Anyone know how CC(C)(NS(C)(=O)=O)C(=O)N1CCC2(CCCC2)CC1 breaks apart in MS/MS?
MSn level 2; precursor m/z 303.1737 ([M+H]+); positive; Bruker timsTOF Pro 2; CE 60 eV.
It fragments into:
**S, >30%** 140.145 [C9H18N+] 180.175 [C12H22N+]
**M, 5-30%** 79.054 [C6H7+] 81.071 [C6H9+] 95.086 [C7H11+] 136.043 [C4H10NO2S+] 138.128 [C9H16N+] 168.139 [C10H18NO+]
CCS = 168.6
